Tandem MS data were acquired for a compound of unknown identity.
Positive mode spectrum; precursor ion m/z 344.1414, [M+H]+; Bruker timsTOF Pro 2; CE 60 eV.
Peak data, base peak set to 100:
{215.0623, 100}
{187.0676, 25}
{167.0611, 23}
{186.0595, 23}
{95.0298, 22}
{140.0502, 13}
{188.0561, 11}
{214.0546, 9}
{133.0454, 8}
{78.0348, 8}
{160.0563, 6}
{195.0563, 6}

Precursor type [M+H]+; M(neutral) = 344.1414 - 1.0073 = 343.1341 Da.
Searched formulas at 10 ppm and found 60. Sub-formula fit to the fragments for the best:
C11H18FN9OS +0.6 ppm, 100%
C15H19F2N3O4 -0.7 ppm, 100%
C18H18FN3O3 +2.6 ppm, 100%
C16H20F3N3S +3.3 ppm, 88%
C18H21N3O2S -3.9 ppm, 88%
Coverage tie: C18H18FN3O3 and C15H19F2N3O4. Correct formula C18H18FN3O3, mass error +2.6 ppm, RDBE 11.
The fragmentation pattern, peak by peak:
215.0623 C12H8FN2O+, loss of C6H11NO2
214.0546 C12H7FN2O+, loss of C6H12NO2
188.0561 C10H8N2O2+, loss of C8H11FNO
187.0676 C11H8FN2+, loss of C7H11NO3
186.0595 C11H7FN2+, loss of C7H12NO3
95.0298 C6H4F+, loss of C12H15N3O3
Fragmentation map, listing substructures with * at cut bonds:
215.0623 *C(=O)c1cccnc1Nc1cccc(F)c1
214.0546 *C(=O)c1cccnc1Nc1cccc(F)c1
187.0676 *c1cccnc1Nc1cccc(F)c1
186.0595 *c1cccnc1Nc1cccc(F)c1
Identification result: 1-{2-[(3-fluorophenyl)amino]pyridine-3-carbonyl}piperidine-4-carboxylic acid (C18H18FN3O3) with SMILES O=C(O)C1CCN(C(=O)c2cccnc2Nc2cccc(F)c2)CC1.
Heads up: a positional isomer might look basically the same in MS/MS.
